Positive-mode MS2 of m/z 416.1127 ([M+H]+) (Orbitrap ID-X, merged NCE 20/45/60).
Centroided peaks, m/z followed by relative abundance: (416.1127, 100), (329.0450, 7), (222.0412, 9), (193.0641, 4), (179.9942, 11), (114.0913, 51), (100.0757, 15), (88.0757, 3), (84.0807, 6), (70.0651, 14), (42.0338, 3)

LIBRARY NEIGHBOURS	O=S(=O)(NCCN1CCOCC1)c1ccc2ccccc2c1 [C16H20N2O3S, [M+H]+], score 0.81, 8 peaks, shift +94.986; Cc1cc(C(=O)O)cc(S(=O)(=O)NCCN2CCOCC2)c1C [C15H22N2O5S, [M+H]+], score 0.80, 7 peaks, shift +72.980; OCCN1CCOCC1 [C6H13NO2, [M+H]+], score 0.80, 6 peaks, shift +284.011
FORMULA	C17H25N3O3S3
FRAGMENTS	114.0913 C6H12NO+, 100.0757 C5H10NO+, 70.0651 C4H8N+
SMILES	c1sc(S(=O)(=O)NCCN2CCOCC2)cc1-c1nc(CC(C)C)cs1
NAME	4-[4-(2-METHYLPROPYL)-1,3-THIAZOL-2-YL]-N-[2-(MORPHOLIN-4-YL)ETHYL]THIOPHENE-2-SULFONAMIDE
